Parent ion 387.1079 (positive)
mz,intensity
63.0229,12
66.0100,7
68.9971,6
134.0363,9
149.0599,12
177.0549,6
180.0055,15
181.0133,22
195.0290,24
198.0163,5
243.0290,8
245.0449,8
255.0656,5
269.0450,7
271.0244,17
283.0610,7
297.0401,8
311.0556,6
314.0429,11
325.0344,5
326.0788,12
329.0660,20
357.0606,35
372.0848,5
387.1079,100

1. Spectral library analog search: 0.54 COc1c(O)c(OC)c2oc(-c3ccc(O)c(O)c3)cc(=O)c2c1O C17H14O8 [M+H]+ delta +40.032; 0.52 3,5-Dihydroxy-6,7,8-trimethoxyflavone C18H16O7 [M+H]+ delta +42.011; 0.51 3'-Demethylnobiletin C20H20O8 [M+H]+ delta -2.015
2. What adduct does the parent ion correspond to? [M+H]+
3. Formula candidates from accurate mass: C16H15ClN8O2 (-0.1 ppm), C20H18O8 (+1.2 ppm), C15H19ClF4N2O3 (-3.7 ppm); 83 CHNOPSFCl formulas within 5 ppm
4. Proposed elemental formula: C20H18O8
5. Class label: Isoflavonoids / O-methylated isoflavonoids
6. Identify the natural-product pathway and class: Shikimates and Phenylpropanoids > Isoflavonoids
7. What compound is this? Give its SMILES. COc1cc(-c2coc3cc4c(c(OC)c3c2=O)OCO4)cc(OC)c1OC
8. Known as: Irisflorentin
9. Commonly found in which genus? Iris
10. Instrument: Orbitrap ID-X, MSn scans merged into one pseudo-MS2
11. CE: stepped or merged NCE 20/40/45/60
